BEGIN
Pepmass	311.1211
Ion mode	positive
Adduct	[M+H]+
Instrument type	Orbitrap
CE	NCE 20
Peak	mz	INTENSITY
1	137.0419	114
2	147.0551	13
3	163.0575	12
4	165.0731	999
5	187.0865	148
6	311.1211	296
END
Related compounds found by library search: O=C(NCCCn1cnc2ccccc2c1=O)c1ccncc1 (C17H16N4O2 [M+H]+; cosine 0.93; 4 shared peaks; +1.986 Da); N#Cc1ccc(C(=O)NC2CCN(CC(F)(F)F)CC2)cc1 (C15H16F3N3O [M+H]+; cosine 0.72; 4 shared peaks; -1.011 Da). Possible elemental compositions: C18H18N2OS (-0.5 ppm), C10H20ClFN6S (-1.4 ppm), C20H19ClO (+4.5 ppm); 21 CHNOPSFCl formulas within 5 ppm. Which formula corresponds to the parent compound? C18H18N2OS. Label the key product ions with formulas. 187.0865 C11H11N2O+, 165.0731 C10H13S+, 137.0419 C8H9S+. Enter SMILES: Cc1ccc(SCCCn2cnc3ccccc3c2=O)cc1.
